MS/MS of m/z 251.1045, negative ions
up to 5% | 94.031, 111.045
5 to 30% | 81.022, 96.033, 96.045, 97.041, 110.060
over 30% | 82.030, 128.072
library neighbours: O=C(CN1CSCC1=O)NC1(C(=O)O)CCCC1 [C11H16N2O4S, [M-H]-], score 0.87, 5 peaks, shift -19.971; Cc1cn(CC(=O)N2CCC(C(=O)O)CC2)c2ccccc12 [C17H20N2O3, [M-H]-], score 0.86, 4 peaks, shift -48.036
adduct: [M-H]-
formula: C12H16N2O4
fragments: 128.072 C6H10NO2-; 110.060 C6H8NO-; 97.041 C4H5N2O-; 82.030 C4H4NO-; 81.022 C4H3NO-
groups: carboxylic acid; amide
smiles: Cc1cc(CC(=O)NC2CCC(C(=O)O)C2)no1
instrument: Bruker timsTOF Pro 2
collision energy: 60 eV
